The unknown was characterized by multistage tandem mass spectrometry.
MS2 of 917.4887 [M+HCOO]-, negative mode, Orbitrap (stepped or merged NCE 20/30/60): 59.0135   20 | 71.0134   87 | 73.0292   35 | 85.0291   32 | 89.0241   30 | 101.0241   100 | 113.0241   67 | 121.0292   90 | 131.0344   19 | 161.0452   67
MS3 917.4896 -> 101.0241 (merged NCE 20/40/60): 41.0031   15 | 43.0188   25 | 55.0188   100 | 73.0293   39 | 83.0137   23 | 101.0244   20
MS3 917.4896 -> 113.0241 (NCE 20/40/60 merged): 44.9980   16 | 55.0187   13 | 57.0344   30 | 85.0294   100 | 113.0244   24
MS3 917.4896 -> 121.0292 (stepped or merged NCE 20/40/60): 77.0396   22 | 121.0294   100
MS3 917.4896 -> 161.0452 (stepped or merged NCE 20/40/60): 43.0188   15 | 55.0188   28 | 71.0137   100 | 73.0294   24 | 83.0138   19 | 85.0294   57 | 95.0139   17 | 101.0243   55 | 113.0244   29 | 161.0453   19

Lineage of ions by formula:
C49H73O16- -(C45H68O13)-> C4H5O3-
C49H73O16- -(C44H68O13)-> C5H5O3-
C49H73O16- -(C42H68O14)-> C7H5O2-
C49H73O16- -(C43H64O11)-> C6H9O5-
{"formula": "C48H72O14", "np_class": "Terpenoids / Triterpenoids", "smiles": "CC1(C)CC(OC(=O)c2ccccc2)C2(CO)C(O)CC3(C)C(=CCC4C5(C)CCC(OC6OCC(O)C(OC7OC(CO)C(O)C(O)C7O)C6O)C(C)(C)C5CCC43C)C2C1"}
